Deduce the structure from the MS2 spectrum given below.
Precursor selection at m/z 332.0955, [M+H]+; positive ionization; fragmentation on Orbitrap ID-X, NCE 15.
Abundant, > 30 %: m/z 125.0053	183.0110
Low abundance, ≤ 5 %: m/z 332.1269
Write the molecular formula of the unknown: C17H17NO4S. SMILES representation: Cc1ccc2c(c1)N(C(=O)COC(=O)c1ccc(C)s1)CCO2.
